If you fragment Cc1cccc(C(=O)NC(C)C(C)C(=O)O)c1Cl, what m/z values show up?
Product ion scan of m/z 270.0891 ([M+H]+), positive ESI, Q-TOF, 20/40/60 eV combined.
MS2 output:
> 30 %:
125.0156 [C7H6Cl+] 153.0109 [C8H6ClO+]
5–30 %:
89.0389 [C7H5+] 98.9998 196.0532 [C10H11ClNO+] 252.0791 [C13H15ClNO2+]
≤ 5 %:
83.0494 [C5H7O+] 170.0375 [C8H9ClNO+]
CCS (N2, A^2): 156.5
